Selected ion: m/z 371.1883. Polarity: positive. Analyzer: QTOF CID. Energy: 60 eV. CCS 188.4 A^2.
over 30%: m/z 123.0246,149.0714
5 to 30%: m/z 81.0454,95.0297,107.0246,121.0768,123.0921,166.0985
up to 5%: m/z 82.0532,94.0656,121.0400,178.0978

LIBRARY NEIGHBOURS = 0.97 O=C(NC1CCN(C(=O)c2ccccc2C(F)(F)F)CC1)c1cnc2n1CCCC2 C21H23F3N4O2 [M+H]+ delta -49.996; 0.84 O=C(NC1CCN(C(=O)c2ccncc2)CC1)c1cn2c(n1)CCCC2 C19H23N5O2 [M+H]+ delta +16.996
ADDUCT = [M+H]+
FORMULA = C20H23FN4O2
FRAGMENTS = 149.0714 C8H9N2O+; 123.0921 C7H11N2+; 123.0246 C7H4FO+; 95.0297 C6H4F+; 94.0656 C6H8N+; 82.0532 C4H6N2+
SMILES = O=C(NC1CCN(C(=O)c2ccccc2F)CC1)c1cnc2n1CCCC2
